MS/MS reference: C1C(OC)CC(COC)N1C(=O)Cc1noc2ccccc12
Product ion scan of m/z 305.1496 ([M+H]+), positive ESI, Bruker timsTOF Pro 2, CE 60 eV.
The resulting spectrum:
large (>30%): 77.0393 [C6H5+], 82.0659 [C5H8N+], 102.0345 [C7H4N+], 104.0500 [C7H6N+], 132.0455 [C8H6NO+]
medium (5-30%): 80.0501 [C5H6N+], 84.0448 [C4H6NO+], 105.0339, 114.0922 [C6H12NO+], 124.0762 [C7H10NO+], 130.0403, 160.0400 [C9H6NO2+]
